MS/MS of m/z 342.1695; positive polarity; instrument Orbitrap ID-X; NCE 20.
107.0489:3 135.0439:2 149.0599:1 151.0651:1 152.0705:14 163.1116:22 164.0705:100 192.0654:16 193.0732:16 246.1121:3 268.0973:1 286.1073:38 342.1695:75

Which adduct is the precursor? [M+H]+
Possible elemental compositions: C12H27N3O6S (+0.5 ppm), C20H23NO4 (-1.4 ppm), C12H25ClFN5O3 (-2.3 ppm), C21H24FNS (+2.6 ppm), C13H28FN3O2S2 (+4.5 ppm); 22 CHNOPSFCl formulas within 5 ppm
Composition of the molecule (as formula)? C20H23NO4
Major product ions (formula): 286.1073 C16H16NO4+, 164.0705 C9H10NO2+, 163.1116 C11H15O+
Assign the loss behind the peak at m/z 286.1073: C4H8
Assigned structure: CCC(C)c1ccc(OCC(=O)Nc2ccc3c(c2)OCCO3)cc1
